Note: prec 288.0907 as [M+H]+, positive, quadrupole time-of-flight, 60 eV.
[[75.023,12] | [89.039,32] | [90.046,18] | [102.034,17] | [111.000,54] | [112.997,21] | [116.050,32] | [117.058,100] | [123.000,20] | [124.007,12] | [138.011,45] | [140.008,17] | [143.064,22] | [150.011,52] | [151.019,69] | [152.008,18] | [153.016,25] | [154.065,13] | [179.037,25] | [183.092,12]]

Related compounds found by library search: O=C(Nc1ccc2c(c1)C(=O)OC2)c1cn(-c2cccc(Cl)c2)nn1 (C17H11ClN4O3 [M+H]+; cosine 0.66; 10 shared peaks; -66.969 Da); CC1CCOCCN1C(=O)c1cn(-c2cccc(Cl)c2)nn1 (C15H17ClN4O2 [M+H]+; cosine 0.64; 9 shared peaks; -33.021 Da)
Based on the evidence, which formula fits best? C15H14ClN3O
Ion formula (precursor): C15H15ClN3O+
How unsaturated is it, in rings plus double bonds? 10
Structure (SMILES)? O=C(c1cncn1-c1ccccc1Cl)N1CC2(CC2)C1
What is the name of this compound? 5-[1-(2-chlorophenyl)-1H-imidazole-5-carbonyl]-5-azaspiro[2.3]hexane
